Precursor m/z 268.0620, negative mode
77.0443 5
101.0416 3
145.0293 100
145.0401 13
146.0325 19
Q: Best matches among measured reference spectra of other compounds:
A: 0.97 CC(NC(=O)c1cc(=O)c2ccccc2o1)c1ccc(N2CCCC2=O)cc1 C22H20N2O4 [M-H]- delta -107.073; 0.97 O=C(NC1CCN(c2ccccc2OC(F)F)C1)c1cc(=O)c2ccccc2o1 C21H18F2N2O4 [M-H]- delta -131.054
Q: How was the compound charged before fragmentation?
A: [M-H]-
Q: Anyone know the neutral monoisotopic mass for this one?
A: 269.0688
Q: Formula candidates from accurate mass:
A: C15H11NO4 (+1.7 ppm), C13H13F2NOS (+2.5 ppm), C9H13F2NO6 (-6.8 ppm), C9H20NO2PS2 (+7.3 ppm); 27 CHNOPSFCl formulas within 10 ppm
Q: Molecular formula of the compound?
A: C15H11NO4
Q: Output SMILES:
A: O=C(NCc1ccco1)c1cc(=O)c2ccccc2o1
Q: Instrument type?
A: Bruker timsTOF Pro 2
Q: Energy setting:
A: 40 eV
Q: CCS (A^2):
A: 163.5
